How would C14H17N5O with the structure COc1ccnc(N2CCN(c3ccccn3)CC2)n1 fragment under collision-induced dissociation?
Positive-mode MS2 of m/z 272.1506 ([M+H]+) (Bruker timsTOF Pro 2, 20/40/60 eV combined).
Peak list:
above 30% of base peak: 272.151; 152.082; 121.076; 78.034
5-30%: 178.098; 147.092; 124.087; 109.040; 96.045; 95.062; 94.066; 83.061
below 5%: 137.058; 136.051; 119.061; 111.056; 109.064; 104.050; 93.045
